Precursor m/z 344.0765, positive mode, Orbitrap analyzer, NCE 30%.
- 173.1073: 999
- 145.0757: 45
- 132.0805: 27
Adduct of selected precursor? [M+H]+
What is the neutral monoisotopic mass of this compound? 343.0684
Molecular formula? C17H18BrN3
Major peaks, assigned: 173.1073 C11H13N2+, 145.0757 C9H9N2+
Structure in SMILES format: CCCn1c(CNc2ccc(Br)cc2)nc2ccccc21
